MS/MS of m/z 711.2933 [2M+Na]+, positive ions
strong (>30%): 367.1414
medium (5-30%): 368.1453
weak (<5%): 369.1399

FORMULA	C14H24N4O4S
INSTRUMENT	Bruker timsTOF Pro 2
COLLISION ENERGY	20 eV
CCS	258.4
